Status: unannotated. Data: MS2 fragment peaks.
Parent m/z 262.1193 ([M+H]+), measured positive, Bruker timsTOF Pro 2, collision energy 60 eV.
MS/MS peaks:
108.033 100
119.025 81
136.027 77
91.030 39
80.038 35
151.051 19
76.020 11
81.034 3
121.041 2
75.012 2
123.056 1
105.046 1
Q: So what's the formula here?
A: C13H15N3O3
Q: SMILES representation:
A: COc1ccc(NC(=O)N(C)Cc2ccco2)cn1
